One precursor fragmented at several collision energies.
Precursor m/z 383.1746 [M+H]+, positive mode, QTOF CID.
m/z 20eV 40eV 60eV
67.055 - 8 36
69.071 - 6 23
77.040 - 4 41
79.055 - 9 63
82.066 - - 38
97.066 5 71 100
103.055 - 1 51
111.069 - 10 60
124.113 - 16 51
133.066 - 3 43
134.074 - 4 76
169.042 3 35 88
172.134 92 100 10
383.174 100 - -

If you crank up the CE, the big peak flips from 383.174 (C19H28ClN2O4+) to 97.066 (C6H9O+).
Which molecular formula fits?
C19H27ClN2O4
Canonical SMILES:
COc1ccc(CCNC(=O)N2CC(C)OC3(CCOCC3)C2)c(Cl)c1
